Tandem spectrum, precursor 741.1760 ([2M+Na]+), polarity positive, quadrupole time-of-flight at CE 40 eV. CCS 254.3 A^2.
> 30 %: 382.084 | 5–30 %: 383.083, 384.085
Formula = C17H17N3O4S
Precursor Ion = C34H34N6NaO8S2+
